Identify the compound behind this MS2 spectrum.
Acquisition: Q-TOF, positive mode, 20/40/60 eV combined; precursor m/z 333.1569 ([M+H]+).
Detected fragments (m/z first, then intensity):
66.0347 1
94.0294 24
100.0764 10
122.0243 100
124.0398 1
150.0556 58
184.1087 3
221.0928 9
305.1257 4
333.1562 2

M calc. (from [M+H]+): 333.1569 - 1.0073 = 332.1496 Da
Candidates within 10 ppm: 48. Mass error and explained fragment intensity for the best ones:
C13H21FN4O5 +0.1 ppm, 100%
C16H20N4O4 +3.5 ppm, 100%
C14H22F2N4OS +4.2 ppm, 100%
C11H21ClN8O2 +6.1 ppm, 100%
C10H21N8O3P +6.6 ppm, 100%
Tie-break: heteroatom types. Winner C16H20N4O4 (+3.5 ppm, RDBE 9); runner-up C13H21FN4O5 needs more element kinds.
Interpretation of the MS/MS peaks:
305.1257 C14H17N4O4+, loss of ethylene (C2H4)
221.0928 C11H13N2O3+, loss of C5H8N2O
150.0556 C8H8NO2+, loss of C8H13N3O2
122.0243 C6H4NO2+, loss of C10H17N3O2
100.0764 C5H10NO+, loss of C11H11N3O3; methylene-morpholinium
94.0294 C5H4NO+, loss of C11H17N3O3
Annotated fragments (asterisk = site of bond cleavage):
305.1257 *Oc1ncccc1C(=O)N1CCOC(C)C1c1nc(C)no1
221.0928 *Oc1ncccc1C(=O)N1CCOC(C)C1*
150.0556 *C(=O)c1cccnc1OCC
122.0243 *Oc1ncccc1C(*)=O
With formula C16H20N4O4, the structure that explains the spectrum is CCOc1ncccc1C(=O)N1CCOC(C)C1c1nc(C)no1.
